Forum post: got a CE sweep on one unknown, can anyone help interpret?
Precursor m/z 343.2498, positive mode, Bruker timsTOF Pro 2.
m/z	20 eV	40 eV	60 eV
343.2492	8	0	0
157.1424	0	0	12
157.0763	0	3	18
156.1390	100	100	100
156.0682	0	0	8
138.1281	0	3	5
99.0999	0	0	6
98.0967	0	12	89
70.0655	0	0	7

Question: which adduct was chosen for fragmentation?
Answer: [M+H]+
Question: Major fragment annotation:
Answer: 157.0763 C10H9N2+; 156.1390 C9H18NO+; 98.0967 C6H12N+
Question: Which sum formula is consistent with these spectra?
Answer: C20H30N4O
Question: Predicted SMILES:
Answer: Cc1nc2ccccc2nc1CN(C)CC1CCN(CC(C)O)CC1
